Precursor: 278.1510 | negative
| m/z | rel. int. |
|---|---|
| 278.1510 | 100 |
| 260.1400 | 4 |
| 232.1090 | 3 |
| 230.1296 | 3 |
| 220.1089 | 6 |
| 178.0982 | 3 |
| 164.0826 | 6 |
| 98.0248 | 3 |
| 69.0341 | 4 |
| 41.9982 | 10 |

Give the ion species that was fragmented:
[M-H]-
Give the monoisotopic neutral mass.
279.1583
Possible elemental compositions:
C14H21N3O3 (-0.1 ppm), C12H23F2N3S (+0.7 ppm), C9H22ClN7O (+3.0 ppm), C8H22N7O2P (+3.6 ppm), C11H22FN3O4 (-4.1 ppm)
Formula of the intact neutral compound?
C14H21N3O3
Identify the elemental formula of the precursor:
C14H20N3O3-
MS2 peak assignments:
220.1089 C11H14N3O2-; 164.0826 C8H10N3O-; 41.9982 CNO-
Structure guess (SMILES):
C(=O)(NCC1(O)CCOCC1)c1ccc(N(C)C)nc1
Instrument:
Orbitrap ID-X, MSn scans merged into one pseudo-MS2
CE:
stepped or merged NCE 20/40/45/60
